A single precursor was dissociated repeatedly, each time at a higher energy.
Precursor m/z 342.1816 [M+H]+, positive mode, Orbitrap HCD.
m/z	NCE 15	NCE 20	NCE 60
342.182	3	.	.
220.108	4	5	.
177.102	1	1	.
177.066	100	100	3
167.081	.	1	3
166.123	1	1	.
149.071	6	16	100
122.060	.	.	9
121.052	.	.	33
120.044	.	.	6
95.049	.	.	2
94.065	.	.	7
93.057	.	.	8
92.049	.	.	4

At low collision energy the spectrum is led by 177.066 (C9H9N2O2+); at high energy, 149.071 (C8H9N2O+) takes over.
FRAGMENTS	177.066 C9H9N2O2+; 149.071 C8H9N2O+; 121.052 C7H7NO+
FORMULA	C19H23N3O3
SMILES	Cc1cc(C)cc(OCCNC(=O)Cn2nc(C3CC3)ccc2=O)c1
